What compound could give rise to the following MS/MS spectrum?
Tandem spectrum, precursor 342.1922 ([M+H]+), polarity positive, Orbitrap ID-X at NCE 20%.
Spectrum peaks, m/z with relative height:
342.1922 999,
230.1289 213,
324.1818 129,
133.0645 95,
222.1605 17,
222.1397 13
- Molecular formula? C18H23N5O2
- What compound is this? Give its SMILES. CCc1ccc(C(=O)NCc2nc(OC)nc(N3CCCC3)n2)cc1
